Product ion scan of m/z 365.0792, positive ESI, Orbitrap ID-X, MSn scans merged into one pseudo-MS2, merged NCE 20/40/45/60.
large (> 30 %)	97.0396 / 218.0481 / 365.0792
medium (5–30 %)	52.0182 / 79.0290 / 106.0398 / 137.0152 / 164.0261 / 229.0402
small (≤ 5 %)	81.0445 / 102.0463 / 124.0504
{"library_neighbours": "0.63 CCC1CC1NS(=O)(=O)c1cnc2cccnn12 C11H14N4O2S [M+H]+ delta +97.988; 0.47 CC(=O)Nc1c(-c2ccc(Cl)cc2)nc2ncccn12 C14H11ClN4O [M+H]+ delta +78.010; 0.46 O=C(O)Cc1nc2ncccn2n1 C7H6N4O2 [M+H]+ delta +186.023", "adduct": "[M+H]+", "formula": "C19H13ClN4O2", "precursor_ion": "C19H14ClN4O2+", "smiles": "n1c(-c2cccc(Cl)c2)c(Nc2cccc(C(=O)O)c2)n2ccncc12"}
